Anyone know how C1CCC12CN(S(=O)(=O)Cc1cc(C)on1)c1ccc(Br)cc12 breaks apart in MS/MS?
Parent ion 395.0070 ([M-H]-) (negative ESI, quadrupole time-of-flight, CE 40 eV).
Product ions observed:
Ion m/z               Relative intensity
236.008               100
207.975               55
78.919                38
208.025               6
94.030                5
208.983               5
CCS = 182.2
